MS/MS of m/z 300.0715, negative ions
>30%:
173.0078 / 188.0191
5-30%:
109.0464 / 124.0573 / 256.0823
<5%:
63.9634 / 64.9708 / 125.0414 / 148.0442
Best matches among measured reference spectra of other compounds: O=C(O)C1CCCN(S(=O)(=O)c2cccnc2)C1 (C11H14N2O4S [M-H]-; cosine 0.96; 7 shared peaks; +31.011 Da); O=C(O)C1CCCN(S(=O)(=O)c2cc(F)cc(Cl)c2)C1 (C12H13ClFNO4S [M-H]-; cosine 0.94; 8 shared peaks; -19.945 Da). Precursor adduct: [M-H]-. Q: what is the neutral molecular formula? C13H16FNO4S. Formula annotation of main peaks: 256.0823 C12H15FNO2S-, 188.0191 C7H7FNO2S-, 173.0078 C7H6FO2S-, 148.0442 C5H10NO2S-, 109.0464 C7H6F-. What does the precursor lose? CO2 (carbon dioxide) to 256.0823. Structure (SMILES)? Cc1cc(F)cc(S(=O)(=O)N2CCCC(C(=O)O)C2)c1. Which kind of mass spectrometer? Bruker timsTOF Pro 2. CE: 40 eV. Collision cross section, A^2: 161.6.
